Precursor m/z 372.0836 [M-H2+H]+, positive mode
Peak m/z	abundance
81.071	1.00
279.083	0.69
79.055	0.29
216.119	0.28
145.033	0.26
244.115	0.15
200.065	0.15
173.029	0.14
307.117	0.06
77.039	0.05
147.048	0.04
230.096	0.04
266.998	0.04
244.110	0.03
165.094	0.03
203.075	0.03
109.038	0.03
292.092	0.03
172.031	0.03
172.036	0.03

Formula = C17H21ClFNO3S
Name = 3-[2-(8-chloro-6-fluoro-5-methyl-1,2,3,4-tetrahydroquinolin-1-yl)-2-oxoethyl]-1lambda6-thiane-1,1-dione
Smiles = Cc1c(F)cc(Cl)c2c1CCCN2C(=O)CC1CCCS(=O)(=O)C1
Instrument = Bruker timsTOF Pro 2
Collision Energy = 40 eV
Ccs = 179.9
